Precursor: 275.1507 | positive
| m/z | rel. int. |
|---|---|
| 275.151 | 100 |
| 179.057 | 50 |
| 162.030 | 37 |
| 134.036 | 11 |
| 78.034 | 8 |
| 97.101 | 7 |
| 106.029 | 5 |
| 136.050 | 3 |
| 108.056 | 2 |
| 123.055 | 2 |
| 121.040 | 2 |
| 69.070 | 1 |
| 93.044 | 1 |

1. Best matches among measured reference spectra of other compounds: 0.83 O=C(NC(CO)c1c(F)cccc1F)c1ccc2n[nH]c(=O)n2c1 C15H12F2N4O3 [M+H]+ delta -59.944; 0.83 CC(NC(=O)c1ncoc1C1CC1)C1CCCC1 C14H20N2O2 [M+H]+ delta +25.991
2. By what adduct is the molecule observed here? [M+H]+
3. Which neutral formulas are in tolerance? C14H18N4O2 (+1.6 ppm), C9H18F4N4O (+6.4 ppm), C13H22O6 (+6.5 ppm), C8H20F2N4O4 (-6.7 ppm); 12 CHNOPSFCl formulas within 10 ppm
4. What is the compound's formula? C14H18N4O2
5. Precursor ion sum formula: C14H19N4O2+
6. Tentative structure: O=C(NCC1CCCCC1)c1ccc2n[nH]c(=O)n2c1
7. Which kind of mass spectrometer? Bruker timsTOF Pro 2
8. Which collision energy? stepped 20/40/60 eV
9. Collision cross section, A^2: 171.4
